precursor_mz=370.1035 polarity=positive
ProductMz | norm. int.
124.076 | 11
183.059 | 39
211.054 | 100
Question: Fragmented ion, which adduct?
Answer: [M+H]+
Question: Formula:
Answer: C16H17F2N3O3S
Question: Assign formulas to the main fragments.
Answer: 211.054 C9H11N2O2S+, 183.059 C8H11N2OS+, 124.076 C7H10NO+
Question: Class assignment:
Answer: Benzene and substituted derivatives / Anilides
Question: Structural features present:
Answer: amide; thioether; benzene ring; pyrimidine
Question: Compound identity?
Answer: MMP-9-IN-1
Question: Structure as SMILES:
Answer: CCCc1cc(=O)[nH]c(SCC(=O)Nc2ccc(OC(F)F)cc2)n1
Question: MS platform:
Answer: Orbitrap ID-X
Question: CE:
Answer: NCE 30%
